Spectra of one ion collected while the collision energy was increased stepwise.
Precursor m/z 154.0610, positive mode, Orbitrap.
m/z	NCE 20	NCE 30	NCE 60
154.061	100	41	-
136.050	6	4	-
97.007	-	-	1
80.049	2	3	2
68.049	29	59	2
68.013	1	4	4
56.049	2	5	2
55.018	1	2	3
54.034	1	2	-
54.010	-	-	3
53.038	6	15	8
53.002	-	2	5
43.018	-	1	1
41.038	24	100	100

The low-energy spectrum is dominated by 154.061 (C6H8N3O2+), the high-energy spectrum by 41.038 (C3H5+).
{"adduct": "[M+H]+", "fragments": "41.038 C3H5+", "formula": "C6H7N3O2", "smiles": "C=CCn1cc(C(=O)O)nn1"}
